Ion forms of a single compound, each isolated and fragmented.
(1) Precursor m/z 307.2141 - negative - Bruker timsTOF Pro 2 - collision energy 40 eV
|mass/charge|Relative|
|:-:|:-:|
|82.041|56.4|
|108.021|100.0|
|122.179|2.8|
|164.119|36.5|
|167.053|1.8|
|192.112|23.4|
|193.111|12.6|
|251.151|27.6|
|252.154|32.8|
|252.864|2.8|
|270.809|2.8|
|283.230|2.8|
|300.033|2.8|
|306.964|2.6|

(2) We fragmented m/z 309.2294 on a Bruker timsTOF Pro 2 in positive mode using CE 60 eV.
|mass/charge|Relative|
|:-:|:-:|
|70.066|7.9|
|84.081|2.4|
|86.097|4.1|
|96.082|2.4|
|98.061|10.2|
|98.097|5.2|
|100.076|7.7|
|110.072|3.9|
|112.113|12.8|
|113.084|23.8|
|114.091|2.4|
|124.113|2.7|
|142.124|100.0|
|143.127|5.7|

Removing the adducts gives 308.2214 from 307.2141 as [M-H]-; 308.2221 from 309.2294 as [M+H]+.
MolecularFormula: C16H28N4O2. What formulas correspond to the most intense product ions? from the [M-H]- precursor, 251.151 C12H19N4O2-; 193.111 C9H13N4O-; 164.119 C9H14N3-; 108.021 C4H2N3O-; 82.041 C3H4N3-. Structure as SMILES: CCC1CN(C(C)C(=O)Nc2ccnn2C(C)CC)CCO1.
